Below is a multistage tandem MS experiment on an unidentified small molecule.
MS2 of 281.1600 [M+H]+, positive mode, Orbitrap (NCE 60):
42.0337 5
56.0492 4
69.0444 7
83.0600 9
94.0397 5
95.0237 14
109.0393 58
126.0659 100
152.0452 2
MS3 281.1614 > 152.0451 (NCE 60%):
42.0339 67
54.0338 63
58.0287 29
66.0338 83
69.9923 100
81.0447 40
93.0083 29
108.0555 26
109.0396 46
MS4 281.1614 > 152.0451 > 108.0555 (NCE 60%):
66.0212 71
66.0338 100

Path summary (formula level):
C13H21N4O3+ -(C7H15NO)-> C6H6N3O2+ -(CO2)-> C5H6N3+
What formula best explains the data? C13H20N4O3
Structure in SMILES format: COc1nccc(NC(=O)NC2CCOC(C)(C)C2)n1
